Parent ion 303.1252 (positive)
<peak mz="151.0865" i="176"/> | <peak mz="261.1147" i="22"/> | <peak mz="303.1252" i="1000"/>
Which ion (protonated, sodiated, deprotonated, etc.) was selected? [M+H]+
Candidate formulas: C15H15FN4O2 (+0.1 ppm), C14H22O5S (-2.9 ppm), C10H18F4N4S (-3.0 ppm), C12H16F2N4O3 (-3.7 ppm); 19 CHNOPSFCl formulas within 5 ppm
Molecular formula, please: C15H15FN4O2
Precursor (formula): C15H16FN4O2+
Structure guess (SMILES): Cc1nnc(C2CCCN(c3nc4ccc(F)cc4o3)C2)o1
Substance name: 6-fluoro-2-[3-(5-methyl-1,3,4-oxadiazol-2-yl)piperidin-1-yl]-1,3-benzoxazole
Instrument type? Orbitrap ID-X
Energy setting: 20% (normalized)
